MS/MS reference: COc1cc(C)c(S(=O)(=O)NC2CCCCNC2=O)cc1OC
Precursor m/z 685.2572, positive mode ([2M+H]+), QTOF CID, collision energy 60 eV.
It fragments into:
strong (>30%): 151.076 [C9H11O2+] 191.048 [C6H11N2O3S+]
medium (5-30%): 84.082 [C5H10N+] 135.045 [C8H7O2+] 111.092 [C6H11N2+]
weak (<5%): 135.092 137.061 [C8H9O2+]
Collision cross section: 263.6
